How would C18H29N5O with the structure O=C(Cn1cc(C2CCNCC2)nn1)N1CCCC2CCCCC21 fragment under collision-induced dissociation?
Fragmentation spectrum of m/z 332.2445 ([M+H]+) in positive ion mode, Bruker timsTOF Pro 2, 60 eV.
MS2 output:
> 79.055, 54
> 81.071, 64
> 82.066, 50
> 93.058, 43
> 93.070, 48
> 94.067, 59
> 95.086, 90
> 96.084, 40
> 108.081, 100
> 110.097, 71
> 138.129, 96
CCS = 192.5
